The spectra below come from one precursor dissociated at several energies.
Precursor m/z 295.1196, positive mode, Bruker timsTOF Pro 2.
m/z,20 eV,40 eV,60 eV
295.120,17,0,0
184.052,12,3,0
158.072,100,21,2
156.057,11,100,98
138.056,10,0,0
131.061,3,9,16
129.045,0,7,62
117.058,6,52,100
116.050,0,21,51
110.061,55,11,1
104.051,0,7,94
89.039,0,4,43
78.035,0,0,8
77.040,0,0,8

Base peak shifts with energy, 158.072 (C9H8N3+) first, then 117.058 (C8H7N+) at the top of the ramp.
{"adduct": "[M+H]+", "fragments": "184.052 C10H6N3O+; 158.072 C9H8N3+; 156.057 C9H6N3+; 117.058 C8H7N+; 116.050 C8H6N+; 110.061 C6H8NO+", "formula": "C16H14N4O2", "smiles": "Cc1onc(C)c1Cc1nc(-c2ccc3cc[nH]c3c2)no1", "name": "6-{5-[(3,5-dimethyl-1,2-oxazol-4-yl)methyl]-1,2,4-oxadiazol-3-yl}-1H-indole"}
